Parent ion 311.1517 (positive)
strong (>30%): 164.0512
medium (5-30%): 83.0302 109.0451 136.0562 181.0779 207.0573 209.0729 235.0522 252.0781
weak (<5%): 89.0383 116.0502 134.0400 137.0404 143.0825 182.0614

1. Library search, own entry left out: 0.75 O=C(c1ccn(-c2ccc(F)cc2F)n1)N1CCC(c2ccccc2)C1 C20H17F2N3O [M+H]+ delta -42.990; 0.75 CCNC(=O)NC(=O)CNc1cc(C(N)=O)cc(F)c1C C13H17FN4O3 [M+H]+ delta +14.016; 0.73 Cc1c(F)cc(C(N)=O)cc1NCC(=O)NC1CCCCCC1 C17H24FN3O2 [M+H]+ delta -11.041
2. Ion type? [M+H]+
3. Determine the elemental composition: C14H19FN4O3
4. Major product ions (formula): 252.0781 C11H11FN3O3+, 235.0522 C11H8FN2O3+, 209.0729 C10H10FN2O2+, 207.0573 C10H8FN2O2+, 181.0779 C9H10FN2O+, 164.0512 C9H7FNO+, 136.0562 C8H7FN+, 109.0451 C7H6F+
5. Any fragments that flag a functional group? 109.0451 = fluorobenzyl
6. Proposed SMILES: c1(C(N)=O)cc(F)c(C)c(NCC(=O)NC(=O)NCCC)c1
7. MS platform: Bruker timsTOF Pro 2
8. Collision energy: stepped 20/40/60 eV
9. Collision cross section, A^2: 170.3
